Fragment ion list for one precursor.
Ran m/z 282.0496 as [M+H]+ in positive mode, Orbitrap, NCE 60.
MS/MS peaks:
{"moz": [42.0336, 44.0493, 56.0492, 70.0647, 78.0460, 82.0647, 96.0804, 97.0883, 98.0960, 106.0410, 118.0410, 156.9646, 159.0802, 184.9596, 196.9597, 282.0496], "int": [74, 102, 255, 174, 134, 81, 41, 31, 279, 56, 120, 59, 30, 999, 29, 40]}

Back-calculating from [M+H]+, 282.0496 - 1.0073 yields a neutral mass of 281.0423 Da.
The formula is C13H16BrNO (+2.8 ppm, RDBE 6).
The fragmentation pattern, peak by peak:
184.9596 C7H6BrO+, loss of C6H11N
118.0410 C8H6O+, loss of C5H11BrN
98.0960 C6H12N+, loss of C7H5BrO
82.0647 C5H8N+, loss of C8H9BrO
78.0460 C6H6+, loss of C7H11BrNO
70.0647 C4H8N+, loss of C9H9BrO
56.0492 C3H6N+, loss of C10H11BrO
44.0493 C2H6N+, loss of C11H11BrO
42.0336 C2H4N+, loss of C11H13BrO
Observed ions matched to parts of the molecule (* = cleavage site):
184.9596 *Cc1cc(Br)ccc1O*
98.0960 *CC1(*)CCNCC1
82.0647 *C1(*)CCNCC1
70.0647 *CCNCC*
The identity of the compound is C1CC2(CCN1)CCc1cc(Br)ccc1O2, formula C13H16BrNO.
